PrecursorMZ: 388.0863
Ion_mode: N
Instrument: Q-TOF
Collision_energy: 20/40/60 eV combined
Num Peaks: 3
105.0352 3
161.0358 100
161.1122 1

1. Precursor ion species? [M-H]-
2. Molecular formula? C19H17ClFN3O3
3. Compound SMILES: CN(Cc1c(F)cccc1Cl)C(=O)CCn1[nH]c(=O)c2ccccc2c1=O
